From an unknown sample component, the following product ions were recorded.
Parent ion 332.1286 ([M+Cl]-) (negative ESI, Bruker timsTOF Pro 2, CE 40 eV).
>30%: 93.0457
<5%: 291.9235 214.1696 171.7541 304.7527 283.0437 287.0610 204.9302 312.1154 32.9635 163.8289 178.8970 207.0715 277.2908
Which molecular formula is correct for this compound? C16H19N5O
Structural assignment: O=C(Nc1cccnc1)NC1CCN(c2ccccn2)CC1
